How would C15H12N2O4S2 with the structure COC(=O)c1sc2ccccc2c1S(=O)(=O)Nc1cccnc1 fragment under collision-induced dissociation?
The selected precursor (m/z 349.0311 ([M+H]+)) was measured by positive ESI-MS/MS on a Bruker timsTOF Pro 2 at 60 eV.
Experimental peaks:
strong (>30%): 94.0528 120.0035 121.0405
medium (5-30%): 67.0421 79.0417 93.0451 175.9934 224.0407
CCS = 176.4
